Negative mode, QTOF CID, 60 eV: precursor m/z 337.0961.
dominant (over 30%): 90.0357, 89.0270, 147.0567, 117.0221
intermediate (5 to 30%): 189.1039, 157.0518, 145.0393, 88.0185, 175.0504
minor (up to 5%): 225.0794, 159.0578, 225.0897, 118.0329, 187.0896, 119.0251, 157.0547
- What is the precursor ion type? [M-H]-
- Best-fit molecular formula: C16H19ClN2O4
- Fragment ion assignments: 225.0794 C11H14ClN2O-; 189.1039 C11H13N2O-; 175.0504 C9H7N2O2-; 147.0567 C8H7N2O-; 145.0393 C8H5N2O-; 90.0357 C6H4N-; 89.0270 C6H3N-; 88.0185 C6H2N-
- Which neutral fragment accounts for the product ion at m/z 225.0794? C5H4O3
- What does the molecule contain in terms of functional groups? carboxylic acid, amide, benzene ring, aryl chloride
- Candidate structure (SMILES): CC(C)N(C)C(=O)c1ccc(Cl)c(NC(=O)C2CC2C(=O)O)c1
